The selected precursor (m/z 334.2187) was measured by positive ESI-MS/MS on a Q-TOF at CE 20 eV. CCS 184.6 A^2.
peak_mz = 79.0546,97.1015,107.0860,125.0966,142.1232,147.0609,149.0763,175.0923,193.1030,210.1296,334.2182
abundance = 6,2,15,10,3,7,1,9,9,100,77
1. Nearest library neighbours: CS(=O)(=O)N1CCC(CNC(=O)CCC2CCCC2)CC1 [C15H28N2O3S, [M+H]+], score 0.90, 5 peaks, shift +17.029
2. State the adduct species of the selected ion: [M+H]+
3. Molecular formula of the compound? C20H28FNO2
4. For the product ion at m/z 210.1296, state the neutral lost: C8H12O
5. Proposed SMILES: c1(F)cccc(C2(CNC(=O)CCC3CCCC3)CCOCC2)c1
6. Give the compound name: 3-cyclopentyl-N-{[4-(3-fluorophenyl)oxan-4-yl]methyl}propanamide
